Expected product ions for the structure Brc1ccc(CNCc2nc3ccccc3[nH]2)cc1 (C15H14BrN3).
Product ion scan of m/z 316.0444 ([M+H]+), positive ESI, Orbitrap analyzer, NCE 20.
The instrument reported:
316.044: 67 C15H15BrN3+, 299.018: 5 C15H12BrN2+, 220.100: 69 C15H12N2+, 168.965: 20 C7H6Br+, 131.060: 100 C8H7N2+, 119.060: 36 C7H7N2+
